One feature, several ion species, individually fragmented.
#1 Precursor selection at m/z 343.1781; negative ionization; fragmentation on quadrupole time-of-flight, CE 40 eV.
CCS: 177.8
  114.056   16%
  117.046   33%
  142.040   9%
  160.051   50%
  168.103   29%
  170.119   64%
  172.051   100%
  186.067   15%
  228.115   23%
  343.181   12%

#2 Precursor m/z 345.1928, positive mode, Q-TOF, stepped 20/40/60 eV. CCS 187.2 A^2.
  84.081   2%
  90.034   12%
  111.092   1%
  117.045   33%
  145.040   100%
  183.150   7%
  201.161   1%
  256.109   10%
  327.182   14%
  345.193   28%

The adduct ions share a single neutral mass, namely 344.1854 from 343.1781 as [M-H]-, 344.1855 from 345.1928 as [M+H]+.
formula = C18H24N4O3
fragments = from the [M+H]+ precursor, 327.182 C18H23N4O2+, 256.109 C14H14N3O2+, 145.040 C8H5N2O+, 117.045 C7H5N2+, 90.034 C6H4N+
smiles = CCC(CO)NC(=O)C1CCCN(C(=O)c2ccc3[nH]ncc3c2)C1
name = N-[(2S)-1-hydroxybutan-2-yl]-1-(1H-indazole-5-carbonyl)piperidine-3-carboxamide
